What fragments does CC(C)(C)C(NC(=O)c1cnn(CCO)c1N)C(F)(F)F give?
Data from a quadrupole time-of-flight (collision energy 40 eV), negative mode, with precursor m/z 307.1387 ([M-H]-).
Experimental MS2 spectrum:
mz,intensity
219.125,100
217.110,79
249.116,71
68.996,63
207.125,59
229.109,47
120.020,45
194.110,44
176.083,34
263.112,31
267.127,29
133.051,29
203.093,28
247.119,28
190.099,28
210.055,27
237.115,26
192.045,26
108.057,25
206.110,24
